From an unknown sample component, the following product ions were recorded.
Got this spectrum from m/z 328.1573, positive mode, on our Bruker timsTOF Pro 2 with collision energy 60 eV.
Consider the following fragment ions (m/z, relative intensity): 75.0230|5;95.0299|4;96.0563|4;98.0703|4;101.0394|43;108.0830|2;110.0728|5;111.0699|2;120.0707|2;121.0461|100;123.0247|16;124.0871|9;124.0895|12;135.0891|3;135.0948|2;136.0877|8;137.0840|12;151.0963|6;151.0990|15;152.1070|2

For [M+H]+ the neutral molecule weighs 328.1573 - 1.0073 = 327.1500.
36 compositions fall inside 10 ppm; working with C17H18FN5O (+1.5 ppm; RDBE 11).
Fragment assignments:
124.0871 C6H10N3+, loss of C11H9FN2O
95.0299 C6H4F+, loss of C11H15N5O
75.0230 C6H3+, loss of C11H16FN5O
Substructures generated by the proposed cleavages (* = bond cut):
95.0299 *c1ccc(F)cc1
75.0230 *c1ccc(*)cc1
These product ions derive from CCc1nnc2n1CCN(Cc1ncc(-c3ccc(F)cc3)o1)C2, molecular formula C17H18FN5O.
